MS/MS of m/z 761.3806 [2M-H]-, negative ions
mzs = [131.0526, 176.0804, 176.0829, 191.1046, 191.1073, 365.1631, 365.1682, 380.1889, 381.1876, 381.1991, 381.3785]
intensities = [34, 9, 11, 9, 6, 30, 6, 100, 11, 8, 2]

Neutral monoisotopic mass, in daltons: 381.1940
Formula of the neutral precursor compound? C23H27NO4
Ion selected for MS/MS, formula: C46H53N2O8-
Peak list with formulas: 380.1889 C23H26NO4-, 191.1073 C12H15O2-, 176.0829 C11H12O2-
Note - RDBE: 11
Structure, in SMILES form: COc1ccc(C2(C(=O)NC3CCc4c(O)cccc43)CCCC2)cc1OC
So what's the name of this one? 1-(3,4-dimethoxyphenyl)-N-(4-hydroxy-2,3-dihydro-1H-inden-1-yl)cyclopentane-1-carboxamide
Which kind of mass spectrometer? Bruker timsTOF Pro 2
CE: 60 eV
Collision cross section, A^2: 273.4
